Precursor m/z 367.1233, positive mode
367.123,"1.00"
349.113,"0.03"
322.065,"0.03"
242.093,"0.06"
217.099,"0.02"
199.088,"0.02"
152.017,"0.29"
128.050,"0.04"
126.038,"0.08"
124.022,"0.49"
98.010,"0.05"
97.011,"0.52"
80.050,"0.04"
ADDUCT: [M+H]+
FORMULA: C19H18N4O2S
SMILES: CCNC(=O)c1cc(NC(=O)c2scnc2C2CC2)nc2ccccc12
NAME: 2-(4-cyclopropyl-1,3-thiazole-5-amido)-N-ethylquinoline-4-carboxamide
INSTRUMENT: Bruker timsTOF Pro 2
COLLISION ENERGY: stepped 20/40/60 eV
CCS: 191.4
